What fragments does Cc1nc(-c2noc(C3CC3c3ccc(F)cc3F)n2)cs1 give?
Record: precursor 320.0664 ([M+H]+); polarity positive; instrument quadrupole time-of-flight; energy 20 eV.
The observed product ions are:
140.028 = 8% C5H6N3S+
153.051 = 12% C9H7F2+
163.036 = 4%
181.047 = 100%
320.067 = 35% C15H12F2N3OS+
